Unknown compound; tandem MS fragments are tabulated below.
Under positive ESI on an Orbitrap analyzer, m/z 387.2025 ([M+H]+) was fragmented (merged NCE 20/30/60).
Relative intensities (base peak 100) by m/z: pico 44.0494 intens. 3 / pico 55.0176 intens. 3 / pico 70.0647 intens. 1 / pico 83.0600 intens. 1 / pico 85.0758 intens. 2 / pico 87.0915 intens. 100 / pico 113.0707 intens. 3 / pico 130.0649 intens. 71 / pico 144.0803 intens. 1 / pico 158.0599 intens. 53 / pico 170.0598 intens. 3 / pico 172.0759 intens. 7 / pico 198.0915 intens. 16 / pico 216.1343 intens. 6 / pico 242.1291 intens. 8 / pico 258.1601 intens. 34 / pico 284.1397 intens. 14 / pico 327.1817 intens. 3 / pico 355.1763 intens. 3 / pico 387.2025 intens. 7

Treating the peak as [M+H]+ leaves a neutral of 387.2025 - 1.0073 = 386.1952 Da.
Candidates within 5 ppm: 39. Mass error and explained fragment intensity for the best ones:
C20H26N4O4 -0.5 ppm, 100%
C14H27N8O3P +2.2 ppm, 92%
C13H23FN10O3 +3.5 ppm, 94%
Since C20H26N4O4 explains more fragment intensity than any rival, it was chosen (-0.5 ppm, RDBE 10).
Proposed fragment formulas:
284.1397 C16H18N3O2+, loss of C4H9NO2
258.1601 C15H20N3O+, loss of C5H7NO3
198.0915 C13H12NO+, loss of C7H15N3O3
130.0649 C9H8N+, loss of C11H19N3O4; indolylmethyl (quinolinium)
87.0915 C4H11N2+, loss of C16H16N2O4
Proposed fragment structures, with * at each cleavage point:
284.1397 *C(=O)N1CCN(C(=O)CCc2c[nH]c3ccccc23)CC1
258.1601 *N1CCN(C(=O)CCc2c[nH]c3ccccc23)CC1
130.0649 *Cc1c[nH]c2ccccc12
87.0915 *N1CCN(*)CC1
Match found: C20H26N4O4 / COC(=O)C(C)NC(=O)N1CCN(C(=O)CCc2c[nH]c3ccccc23)CC1
